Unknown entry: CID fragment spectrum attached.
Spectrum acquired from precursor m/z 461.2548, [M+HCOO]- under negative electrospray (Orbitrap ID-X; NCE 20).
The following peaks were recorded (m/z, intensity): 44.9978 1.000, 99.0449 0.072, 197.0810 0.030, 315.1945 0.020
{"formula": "C25H36O5", "smiles": "CC1(O)C=CC(=O)C(CO)=CCC(C)(CCC=C(C)C)C=CC1OC(=O)C=C(C)C", "name": "vibsanin B", "reported_from": "Viburnum odoratissimum, Viburnum suspensum"}
